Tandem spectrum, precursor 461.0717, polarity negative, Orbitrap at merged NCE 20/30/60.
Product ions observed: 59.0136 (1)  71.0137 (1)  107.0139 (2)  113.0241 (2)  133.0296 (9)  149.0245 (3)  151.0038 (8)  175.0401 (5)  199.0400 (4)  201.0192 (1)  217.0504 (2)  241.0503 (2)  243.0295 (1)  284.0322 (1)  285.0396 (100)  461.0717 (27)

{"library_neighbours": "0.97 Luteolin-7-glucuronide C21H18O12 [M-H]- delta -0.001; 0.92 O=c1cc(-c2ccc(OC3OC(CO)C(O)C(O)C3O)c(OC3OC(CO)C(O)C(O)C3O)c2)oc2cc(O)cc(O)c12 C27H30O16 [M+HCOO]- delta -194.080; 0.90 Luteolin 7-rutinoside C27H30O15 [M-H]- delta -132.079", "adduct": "[M-H]-", "formula": "C21H18O12", "groups": "carboxylic acid, phenol, alcohol, glycoside, benzene ring", "smiles": "O=C(O)C1OC(Oc2cc(-c3cc(=O)c4c(O)cc(O)cc4o3)ccc2O)C(O)C(O)C1O", "name": "Luteolin 3'-o-glucuronide", "reported_from": "Salvia officinalis, Salvia rosmarinus and 2 more"}
